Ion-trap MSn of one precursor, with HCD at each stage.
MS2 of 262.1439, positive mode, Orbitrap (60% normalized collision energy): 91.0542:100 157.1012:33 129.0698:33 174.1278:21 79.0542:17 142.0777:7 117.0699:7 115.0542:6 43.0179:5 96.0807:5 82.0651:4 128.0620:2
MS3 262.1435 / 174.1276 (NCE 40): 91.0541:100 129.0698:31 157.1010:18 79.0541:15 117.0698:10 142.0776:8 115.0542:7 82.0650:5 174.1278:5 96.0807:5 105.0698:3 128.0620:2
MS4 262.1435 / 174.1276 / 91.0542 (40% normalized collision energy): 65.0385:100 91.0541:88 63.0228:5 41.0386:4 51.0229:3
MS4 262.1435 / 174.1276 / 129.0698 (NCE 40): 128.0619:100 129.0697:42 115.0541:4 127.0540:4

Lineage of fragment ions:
C15H20NO3+, minus C3H4O3 gives C12H16N+, minus C5H9N gives C7H7+
C15H20NO3+, minus C3H4O3 gives C12H16N+, minus C2H7N gives C10H9+
1. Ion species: [M+H]+
2. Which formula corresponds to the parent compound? C15H19NO3
3. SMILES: CC(=O)NC1(C(=O)O)CCC(c2ccccc2)CC1
